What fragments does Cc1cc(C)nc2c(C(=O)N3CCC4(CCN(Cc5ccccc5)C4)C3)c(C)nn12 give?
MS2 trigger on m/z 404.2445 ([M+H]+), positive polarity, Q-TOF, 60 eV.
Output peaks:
m/z 91.055,67 C7H7+ / 107.061,3 / 110.097,4 C7H12N+ / 133.077,11 C8H9N2+ / 134.074,2 / 160.088,11 C9H10N3+ / 188.082,100 C10H10N3O+.
